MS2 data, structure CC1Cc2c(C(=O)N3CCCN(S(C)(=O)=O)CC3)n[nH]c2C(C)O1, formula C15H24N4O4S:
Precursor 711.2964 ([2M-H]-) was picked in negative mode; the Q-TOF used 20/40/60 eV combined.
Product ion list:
large [over 30%]: 355.144 [C15H23N4O4S-]
small [up to 5%]: 260.142 / 177.035 / 93.995
CCS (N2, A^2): 259.7
